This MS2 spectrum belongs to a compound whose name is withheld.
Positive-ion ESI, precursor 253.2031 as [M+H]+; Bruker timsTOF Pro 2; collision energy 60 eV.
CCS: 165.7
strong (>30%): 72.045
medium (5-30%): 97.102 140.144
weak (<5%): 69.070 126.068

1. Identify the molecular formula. C13H24N4O
2. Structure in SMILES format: CN(Cc1nnc(N(C)C)o1)CC1CCCCC1
